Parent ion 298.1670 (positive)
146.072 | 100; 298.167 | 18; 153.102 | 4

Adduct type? [M+H]+. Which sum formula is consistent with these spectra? C16H19N5O. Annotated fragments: 153.102 C8H13N2O+, 146.072 C8H8N3+. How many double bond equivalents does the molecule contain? 10. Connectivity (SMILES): Cn1nccc1C1OCCC1CNc1cc2cc[nH]c2cn1. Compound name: N-{[(2R,3S)-2-(1-methyl-1H-pyrazol-5-yl)oxolan-3-yl]methyl}-1H-pyrrolo[2,3-c]pyridin-5-amine. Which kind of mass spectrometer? Bruker timsTOF Pro 2. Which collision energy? 20 eV. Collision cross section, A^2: 166.7.
